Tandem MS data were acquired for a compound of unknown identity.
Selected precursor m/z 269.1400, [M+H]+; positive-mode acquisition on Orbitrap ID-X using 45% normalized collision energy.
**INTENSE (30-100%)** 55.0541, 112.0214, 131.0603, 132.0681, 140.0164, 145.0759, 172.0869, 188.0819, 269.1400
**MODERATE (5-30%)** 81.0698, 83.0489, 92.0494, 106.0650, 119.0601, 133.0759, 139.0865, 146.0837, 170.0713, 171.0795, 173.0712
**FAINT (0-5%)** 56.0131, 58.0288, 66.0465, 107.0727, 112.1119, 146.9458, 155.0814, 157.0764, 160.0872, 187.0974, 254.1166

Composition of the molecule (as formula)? C15H16N4O
Key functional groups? benzene ring, imidazole
Resolved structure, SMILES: Cc1nc2ccccc2n1Cc1noc(C2(C)CC2)n1
